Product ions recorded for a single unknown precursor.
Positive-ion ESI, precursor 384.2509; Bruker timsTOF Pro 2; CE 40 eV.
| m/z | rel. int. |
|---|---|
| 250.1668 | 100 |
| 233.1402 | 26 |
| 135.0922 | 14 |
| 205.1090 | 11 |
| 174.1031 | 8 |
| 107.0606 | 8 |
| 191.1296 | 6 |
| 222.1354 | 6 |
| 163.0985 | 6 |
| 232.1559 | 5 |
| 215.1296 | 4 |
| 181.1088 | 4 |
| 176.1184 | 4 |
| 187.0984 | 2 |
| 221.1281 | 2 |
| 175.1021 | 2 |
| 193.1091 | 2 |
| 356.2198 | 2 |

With [M+H]+ as the ion type, we get M = 384.2509 - 1.0073 = 383.2436.
Searched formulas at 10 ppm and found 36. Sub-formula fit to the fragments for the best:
C20H29N7O +0.7 ppm, 99%
C17H30FN7O2 -2.3 ppm, 95%
C17H33N7OS -8.1 ppm, 96%
Selected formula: C20H29N7O (error +0.7 ppm, RDBE 10).
Annotated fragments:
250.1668 C12H20N5O+, loss of C8H10N2
233.1402 C12H17N4O+, loss of C8H13N3
205.1090 C10H13N4O+, loss of C10H17N3
174.1031 C10H12N3+, loss of C10H18N4O
135.0922 C8H11N2+, loss of C12H19N5O
Cleavage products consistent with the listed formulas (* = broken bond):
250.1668 *NC1CCN(c2nc(C(=O)NC)nc(C)c2C)C1
233.1402 *C1CCN(c2nc(C(=O)NC)nc(C)c2C)C1
174.1031 *c1nc(C)c(C)c(N2CCC(*)C2)n1
135.0922 *Cc1cc(C2CCC2)[nH]n1
Candidate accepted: CNC(=O)c1nc(C)c(C)c(N2CCC(NCc3cc(C4CCC4)[nH]n3)C2)n1, C20H29N7O.
